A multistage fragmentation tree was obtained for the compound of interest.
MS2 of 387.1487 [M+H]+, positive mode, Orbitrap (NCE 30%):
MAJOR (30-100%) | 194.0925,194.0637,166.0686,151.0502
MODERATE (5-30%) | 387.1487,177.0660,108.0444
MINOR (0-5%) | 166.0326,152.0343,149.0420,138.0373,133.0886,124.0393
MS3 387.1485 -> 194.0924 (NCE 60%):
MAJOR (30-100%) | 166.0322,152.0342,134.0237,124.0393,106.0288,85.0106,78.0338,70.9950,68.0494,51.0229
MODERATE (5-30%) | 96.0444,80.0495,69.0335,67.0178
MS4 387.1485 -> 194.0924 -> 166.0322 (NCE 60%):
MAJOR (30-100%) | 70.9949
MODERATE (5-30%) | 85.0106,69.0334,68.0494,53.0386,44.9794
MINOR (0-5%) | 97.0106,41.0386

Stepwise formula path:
C19H23N4O3S+ -(C10H11NOS)-> C9H12N3O2+
- What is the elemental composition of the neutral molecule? C19H22N4O3S
- Structure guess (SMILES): c1(C(N)=O)ncoc1C1C2CC1N(C(=O)Cc1sc(C3CCC3)nc1C)C2
